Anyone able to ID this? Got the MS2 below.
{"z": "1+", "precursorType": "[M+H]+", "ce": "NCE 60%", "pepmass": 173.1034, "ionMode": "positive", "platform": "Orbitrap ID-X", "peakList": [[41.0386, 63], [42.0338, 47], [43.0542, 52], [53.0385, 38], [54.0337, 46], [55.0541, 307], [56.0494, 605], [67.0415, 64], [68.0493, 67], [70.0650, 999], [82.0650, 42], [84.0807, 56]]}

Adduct [M+H]+ -> M = 173.1034 - 1.0073 = 172.0961 Da
Lone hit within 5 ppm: C6H12N4O2; error +0.6 ppm; RDBE 3.
MS2 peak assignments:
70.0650 C4H8N+, loss of C2H5N3O2
68.0493 C4H6N+, loss of C2H7N3O2
67.0415 C4H5N+, loss of C2H8N3O2
56.0494 C3H6N+, loss of C3H7N3O2
55.0541 C4H7+, loss of C2H6N4O2
This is azidonorleucine (C6H12N4O2): [N-]=[N+]=NCCCCC(N)C(=O)O
